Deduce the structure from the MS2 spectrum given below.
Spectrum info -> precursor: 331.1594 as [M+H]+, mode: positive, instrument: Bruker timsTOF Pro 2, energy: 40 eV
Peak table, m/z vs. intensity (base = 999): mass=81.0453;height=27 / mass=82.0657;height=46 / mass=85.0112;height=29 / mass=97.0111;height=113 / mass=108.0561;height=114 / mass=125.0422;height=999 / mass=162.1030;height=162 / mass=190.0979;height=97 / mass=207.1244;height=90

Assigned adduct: [M+H]+. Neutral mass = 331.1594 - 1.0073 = 330.1521 Da.
formula_candidates=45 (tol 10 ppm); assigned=C17H22N4OS; error=+2.1 ppm; rdbe=9
Fragment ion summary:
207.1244 C10H15N4O+, loss of C7H8S
190.0979 C10H12N3O+, loss of C7H11NS
162.1030 C9H12N3+, loss of C8H11NOS
125.0422 C7H9S+, loss of C10H14N4O
108.0561 C5H6N3+, loss of C12H17NOS
82.0657 C5H8N+, loss of C12H15N3OS
Observed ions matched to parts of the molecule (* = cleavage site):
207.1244 *NC(=O)C1CCN(c2cnccn2)CC1
190.0979 *C(=O)C1CCN(c2cnccn2)CC1
162.1030 *C1CCN(c2cnccn2)CC1
125.0422 *C(C)(C)c1cccs1
Best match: 1-(pyrazin-2-yl)-N-[2-(thiophen-2-yl)propan-2-yl]piperidine-4-carboxamide (C17H22N4OS), SMILES CC(C)(NC(=O)C1CCN(c2cnccn2)CC1)c1cccs1
Exact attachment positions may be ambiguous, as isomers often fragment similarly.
